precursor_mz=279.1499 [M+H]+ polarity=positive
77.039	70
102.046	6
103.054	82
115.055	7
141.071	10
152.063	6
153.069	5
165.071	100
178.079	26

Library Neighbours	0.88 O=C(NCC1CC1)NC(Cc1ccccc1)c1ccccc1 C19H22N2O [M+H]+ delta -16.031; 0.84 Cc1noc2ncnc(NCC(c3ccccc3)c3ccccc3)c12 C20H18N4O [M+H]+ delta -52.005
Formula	C18H18N2O
Rdbe	11
Smiles	C(#C)CNC(=O)NC(Cc1ccccc1)c1ccccc1
Instrument	Bruker timsTOF Pro 2
Collision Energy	60 eV
Ccs	163.8
